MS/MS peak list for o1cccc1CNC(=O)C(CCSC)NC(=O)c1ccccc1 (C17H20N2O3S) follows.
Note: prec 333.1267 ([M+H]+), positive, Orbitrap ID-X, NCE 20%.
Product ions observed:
**HIGH** 160.0759, 208.0794, 236.0743
**MID** 81.0335, 105.0337, 205.0974
**LOW** 98.0601
